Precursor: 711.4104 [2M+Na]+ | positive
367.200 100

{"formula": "C20H28N2O3", "fragments": "367.200 C20H28N2NaO3+", "instrument": "Bruker timsTOF Pro 2", "collision_energy": "40 eV", "ccs": "271.4"}
